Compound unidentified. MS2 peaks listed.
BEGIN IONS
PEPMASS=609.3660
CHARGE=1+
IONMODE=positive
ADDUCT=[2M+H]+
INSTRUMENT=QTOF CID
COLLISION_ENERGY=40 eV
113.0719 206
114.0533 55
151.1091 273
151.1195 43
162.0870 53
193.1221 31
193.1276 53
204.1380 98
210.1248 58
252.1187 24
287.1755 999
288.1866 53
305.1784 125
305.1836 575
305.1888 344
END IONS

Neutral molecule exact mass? 304.1787. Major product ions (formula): 287.1755 C17H23N2O2+; 193.1221 C12H17O2+; 113.0719 C5H9N2O+. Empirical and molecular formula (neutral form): C17H24N2O3. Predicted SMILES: Cc1noc(C)c1NC(=O)CC12CC3CC(CC(O)(C3)C1)C2.
